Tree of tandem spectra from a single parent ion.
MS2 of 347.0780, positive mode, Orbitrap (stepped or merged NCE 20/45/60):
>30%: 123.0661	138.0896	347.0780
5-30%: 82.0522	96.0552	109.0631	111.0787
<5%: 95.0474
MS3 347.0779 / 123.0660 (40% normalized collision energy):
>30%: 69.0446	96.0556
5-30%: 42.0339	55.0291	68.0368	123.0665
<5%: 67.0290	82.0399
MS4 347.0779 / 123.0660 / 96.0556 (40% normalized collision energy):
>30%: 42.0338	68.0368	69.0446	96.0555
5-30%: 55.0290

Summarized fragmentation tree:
C13H14F3N4O2S+, minus C8H7F3O2S gives C5H7N4+, minus CHN gives C4H6N3+
Question: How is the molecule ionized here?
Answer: [M+H]+
Question: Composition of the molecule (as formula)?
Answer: C13H13F3N4O2S
Question: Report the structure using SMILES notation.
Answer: CN(C)c1ncc(NS(=O)(=O)c2cccc(C(F)(F)F)c2)cn1
